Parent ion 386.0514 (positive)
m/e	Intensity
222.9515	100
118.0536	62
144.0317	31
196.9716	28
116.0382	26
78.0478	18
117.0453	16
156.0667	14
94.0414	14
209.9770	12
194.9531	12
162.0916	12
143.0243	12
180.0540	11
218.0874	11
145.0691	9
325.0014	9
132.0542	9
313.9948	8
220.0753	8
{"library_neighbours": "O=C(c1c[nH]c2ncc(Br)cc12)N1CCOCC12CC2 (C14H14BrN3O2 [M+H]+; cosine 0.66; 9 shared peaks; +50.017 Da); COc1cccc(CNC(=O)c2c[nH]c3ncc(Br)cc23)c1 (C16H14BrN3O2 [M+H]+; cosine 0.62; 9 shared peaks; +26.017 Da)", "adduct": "[M+H]+", "formula": "C18H16BrN3O2", "fragments": "222.9515 C8H4BrN2O+; 196.9716 C7H6BrN2+; 162.0916 C10H12NO+; 144.0317 C8H4N2O+; 118.0536 C7H6N2+; 117.0453 C7H5N2+; 116.0382 C7H4N2+; 78.0478 C6H6+", "smiles": "COc1ccc(C2(NC(=O)c3c[nH]c4ncc(Br)cc34)CC2)cc1", "name": "5-bromo-N-[1-(4-methoxyphenyl)cyclopropyl]-1H-pyrrolo[2,3-b]pyridine-3-carboxamide", "instrument": "Bruker timsTOF Pro 2", "collision_energy": "60 eV", "ccs": "253.3"}
